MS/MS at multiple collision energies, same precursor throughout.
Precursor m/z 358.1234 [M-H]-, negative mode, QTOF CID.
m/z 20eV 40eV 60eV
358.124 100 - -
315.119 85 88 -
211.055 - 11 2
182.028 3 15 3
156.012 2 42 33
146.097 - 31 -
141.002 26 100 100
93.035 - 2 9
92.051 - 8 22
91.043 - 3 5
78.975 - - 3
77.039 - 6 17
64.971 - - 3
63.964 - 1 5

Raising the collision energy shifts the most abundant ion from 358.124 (C18H20N3O3S-) to 141.002 (C6H5O2S-).
Give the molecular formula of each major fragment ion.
315.119 C17H19N2O2S-; 182.028 C8H8NO2S-; 156.012 C6H6NO2S-; 146.097 C10H12N-; 141.002 C6H5O2S-; 77.039 C6H5-
Formula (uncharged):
C18H21N3O3S
Inferred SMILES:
NC(=O)C1c2ccccc2CCN1CCNS(=O)(=O)c1ccccc1
Name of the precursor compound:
2-(2-benzenesulfonamidoethyl)-1,2,3,4-tetrahydroisoquinoline-1-carboxamide
